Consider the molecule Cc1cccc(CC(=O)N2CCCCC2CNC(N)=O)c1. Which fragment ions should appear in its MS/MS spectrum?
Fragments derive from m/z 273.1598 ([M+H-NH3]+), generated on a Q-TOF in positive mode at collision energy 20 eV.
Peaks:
105.070 33 C8H9+
141.103 100 C7H13N2O+
229.171 2 C15H21N2+
230.154 4 C15H20NO+
273.160 16 C16H21N2O2+
